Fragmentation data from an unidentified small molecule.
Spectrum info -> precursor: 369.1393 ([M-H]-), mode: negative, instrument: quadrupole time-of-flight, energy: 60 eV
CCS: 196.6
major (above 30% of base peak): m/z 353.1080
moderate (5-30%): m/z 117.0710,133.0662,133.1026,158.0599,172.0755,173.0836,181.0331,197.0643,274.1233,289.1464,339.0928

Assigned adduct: [M-H]-. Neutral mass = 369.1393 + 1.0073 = 370.1466 Da.
Taking C19H22N4O2S from the 89 candidates at 10 ppm (+0.6 ppm error, RDBE 11).
My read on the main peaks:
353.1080 C18H17N4O2S-, loss of CH4
339.0928 C17H15N4O2S-, loss of C2H6
197.0643 C10H13O2S-, loss of C9H8N4
181.0331 C9H9O2S-, loss of C10H12N4
173.0836 C9H9N4-, loss of C10H12O2S
133.1026 C10H13-, loss of C9H8N4O2S
117.0710 C9H9-, loss of C10H12N4O2S
Interpreted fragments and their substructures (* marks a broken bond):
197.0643 *S(=O)(=O)c1ccc(C(C)(C)C)cc1
173.0836 *Nc1cc(-c2ccncc2)nn1C
133.1026 *c1ccc(C(C)(C)C)cc1
Final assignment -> 4-tert-butyl-N-[1-methyl-3-(pyridin-4-yl)-1H-pyrazol-5-yl]benzene-1-sulfonamide, C19H22N4O2S, Cn1nc(-c2ccncc2)cc1NS(=O)(=O)c1ccc(C(C)(C)C)cc1
